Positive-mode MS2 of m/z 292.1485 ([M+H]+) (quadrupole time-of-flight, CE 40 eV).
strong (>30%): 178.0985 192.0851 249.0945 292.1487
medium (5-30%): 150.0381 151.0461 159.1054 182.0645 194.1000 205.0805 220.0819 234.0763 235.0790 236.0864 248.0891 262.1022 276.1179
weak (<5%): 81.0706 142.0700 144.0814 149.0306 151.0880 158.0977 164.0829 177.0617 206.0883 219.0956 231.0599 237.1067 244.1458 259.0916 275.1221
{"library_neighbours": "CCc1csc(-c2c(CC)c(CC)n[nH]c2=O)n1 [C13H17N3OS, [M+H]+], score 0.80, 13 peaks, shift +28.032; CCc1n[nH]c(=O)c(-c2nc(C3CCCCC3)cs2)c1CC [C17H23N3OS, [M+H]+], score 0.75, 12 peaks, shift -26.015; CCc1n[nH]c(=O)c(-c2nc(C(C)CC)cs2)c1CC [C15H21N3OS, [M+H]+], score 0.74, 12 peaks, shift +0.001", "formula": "C15H21N3OS", "neutral_losses": "C4H8 (butene) to 236.0864", "smiles": "[nH]1nc(CC)c(CC)c(-c2nc(CC(C)C)cs2)c1=O", "name": "5,6-diethyl-4-[4-(2-methylpropyl)-1,3-thiazol-2-yl]-2,3-dihydropyridazin-3-one"}
